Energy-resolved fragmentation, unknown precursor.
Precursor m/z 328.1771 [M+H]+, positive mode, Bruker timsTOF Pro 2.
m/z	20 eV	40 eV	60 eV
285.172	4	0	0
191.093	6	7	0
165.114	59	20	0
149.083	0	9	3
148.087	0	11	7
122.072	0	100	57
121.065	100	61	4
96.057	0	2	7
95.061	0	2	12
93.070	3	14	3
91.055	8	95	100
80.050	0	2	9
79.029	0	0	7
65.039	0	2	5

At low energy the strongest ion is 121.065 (C8H9O+), but at high energy 91.055 (C7H7+) outgrows it.
1. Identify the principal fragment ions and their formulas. 165.114 C8H13N4+, 148.087 C8H10N3+, 122.072 C6H8N3+, 121.065 C8H9O+, 95.061 C5H7N2+, 93.070 C7H9+, 91.055 C7H7+
2. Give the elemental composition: C17H21N5O2
3. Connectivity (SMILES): COc1ccccc1CNC(=O)N1CCN(c2ncccn2)CC1
